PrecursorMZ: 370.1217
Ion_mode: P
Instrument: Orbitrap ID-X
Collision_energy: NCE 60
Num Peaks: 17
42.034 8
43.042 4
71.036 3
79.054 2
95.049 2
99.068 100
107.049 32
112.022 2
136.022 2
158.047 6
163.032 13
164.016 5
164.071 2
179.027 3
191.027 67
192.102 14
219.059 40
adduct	[M+H]+
neutral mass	369.1147
precursor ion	C19H20N3O3S+
fragments	219.059 C11H11N2OS+, 192.102 C11H14NO2+, 191.027 C9H7N2OS+, 163.032 C8H7N2S+, 107.049 C7H7O+, 99.068 C5H9NO+, 43.042 C2H5N+, 42.034 C2H4N+
formula	C19H19N3O3S
rdbe	12
groups	amide, benzene ring, thiophene
smiles	O=C(COc1ccccc1)NCCCn1nc(-c2cccs2)ccc1=O
